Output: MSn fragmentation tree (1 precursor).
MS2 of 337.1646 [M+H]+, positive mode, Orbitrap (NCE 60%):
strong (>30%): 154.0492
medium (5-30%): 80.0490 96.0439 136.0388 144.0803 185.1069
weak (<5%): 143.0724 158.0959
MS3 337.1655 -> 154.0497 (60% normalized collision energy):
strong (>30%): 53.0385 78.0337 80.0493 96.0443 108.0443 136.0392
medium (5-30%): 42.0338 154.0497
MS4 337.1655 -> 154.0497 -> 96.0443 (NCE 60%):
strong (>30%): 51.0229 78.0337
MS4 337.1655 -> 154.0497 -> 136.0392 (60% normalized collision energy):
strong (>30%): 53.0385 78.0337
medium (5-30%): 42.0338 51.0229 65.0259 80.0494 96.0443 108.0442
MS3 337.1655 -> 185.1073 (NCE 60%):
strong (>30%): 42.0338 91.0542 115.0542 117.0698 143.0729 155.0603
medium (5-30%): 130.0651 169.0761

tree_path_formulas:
C19H21N4O2+ -(C7H8N2O2)-> C12H13N2+
FORMULA: C19H20N4O2
SMILES: Cn1cc(-c2ccc(CCNC(=O)c3cccn(C)c3=O)cc2)cn1
